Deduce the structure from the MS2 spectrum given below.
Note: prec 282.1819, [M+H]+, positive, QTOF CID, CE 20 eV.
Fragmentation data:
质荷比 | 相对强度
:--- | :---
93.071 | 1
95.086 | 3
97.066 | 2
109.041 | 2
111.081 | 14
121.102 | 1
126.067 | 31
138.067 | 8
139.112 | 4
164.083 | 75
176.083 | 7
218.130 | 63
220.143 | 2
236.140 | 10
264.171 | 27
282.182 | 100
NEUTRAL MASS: 281.1739
PRECURSOR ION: C14H24N3O3+
FRAGMENTS: 264.171 C14H22N3O2+; 218.130 C12H16N3O+; 164.083 C8H10N3O+; 126.067 C5H8N3O+; 111.081 C7H11O+
FORMULA: C14H23N3O3
RDBE: 5
SMILES: CCOC1CC(O)(CNc2nccc(OC)n2)C1(C)C
NAME: 3-ethoxy-1-{[(4-methoxypyrimidin-2-yl)amino]methyl}-2,2-dimethylcyclobutan-1-ol
